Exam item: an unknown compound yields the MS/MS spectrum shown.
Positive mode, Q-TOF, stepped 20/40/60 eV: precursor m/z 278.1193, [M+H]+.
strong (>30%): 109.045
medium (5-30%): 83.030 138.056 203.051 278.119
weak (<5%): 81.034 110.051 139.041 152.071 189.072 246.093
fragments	203.051 C12H8FO2+, 139.041 C7H7O3+, 109.045 C7H6F+
formula	C15H16FNO3
rdbe	8
smiles	COCc1ccc(C(=O)N(C)Cc2ccc(F)cc2)o1
